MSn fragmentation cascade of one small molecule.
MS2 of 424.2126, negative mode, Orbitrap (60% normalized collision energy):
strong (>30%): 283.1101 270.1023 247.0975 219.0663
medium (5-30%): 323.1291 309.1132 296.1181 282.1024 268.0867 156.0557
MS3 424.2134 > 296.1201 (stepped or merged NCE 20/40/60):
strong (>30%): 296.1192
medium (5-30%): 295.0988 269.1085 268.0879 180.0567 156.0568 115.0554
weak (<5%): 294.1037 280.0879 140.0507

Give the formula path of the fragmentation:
C26H26N5O- -(C6H12N2O)-> C20H14N3-
Ion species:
[M-H]-
Top-ranked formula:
C26H27N5O
Structure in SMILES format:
c1cccc2c1nc1c(C#N)c(C)c(Cc3ccccc3)c(NCCN3CCOCC3)n12
